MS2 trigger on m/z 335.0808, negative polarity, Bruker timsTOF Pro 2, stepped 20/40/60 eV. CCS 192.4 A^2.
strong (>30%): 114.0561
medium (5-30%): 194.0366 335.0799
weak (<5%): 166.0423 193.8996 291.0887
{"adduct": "[M-H]-", "neutral_mass": "336.0877", "precursor_ion": "C16H16ClN2O4-", "fragments": "194.0366 C10H9ClNO-, 166.0423 C9H9ClN-, 114.0561 C5H8NO2-", "formula": "C16H17ClN2O4", "rdbe": "9", "groups": "carboxylic acid, amide, lactam, benzene ring, pyrrolidine, aryl chloride", "smiles": "O=C(O)C1CCN(C(=O)C2CCN(c3ccc(Cl)cc3)C2=O)C1"}
